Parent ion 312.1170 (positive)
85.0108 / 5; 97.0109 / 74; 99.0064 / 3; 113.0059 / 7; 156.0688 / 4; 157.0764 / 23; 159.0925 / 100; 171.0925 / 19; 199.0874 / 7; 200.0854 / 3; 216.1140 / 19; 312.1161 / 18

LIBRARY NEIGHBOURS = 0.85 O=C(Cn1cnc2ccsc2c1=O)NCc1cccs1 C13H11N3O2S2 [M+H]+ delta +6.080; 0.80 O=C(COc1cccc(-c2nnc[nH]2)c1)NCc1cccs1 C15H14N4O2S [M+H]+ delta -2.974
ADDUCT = [M+H]+
FORMULA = C17H17N3OS
FRAGMENTS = 216.1140 C12H14N3O+, 199.0874 C12H11N2O+, 171.0925 C11H11N2+, 159.0925 C10H11N2+, 157.0764 C10H9N2+, 156.0688 C10H8N2+, 97.0109 C5H5S+, 85.0108 C4H5S+
SMILES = s1ccc(CNC(=O)Cn2c(C3CC3)nc3ccccc32)c1
NAME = 2-(2-cyclopropyl-1H-1,3-benzodiazol-1-yl)-N-[(thiophen-3-yl)methyl]acetamide
INSTRUMENT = Bruker timsTOF Pro 2
COLLISION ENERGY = 40 eV
CCS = 174.8
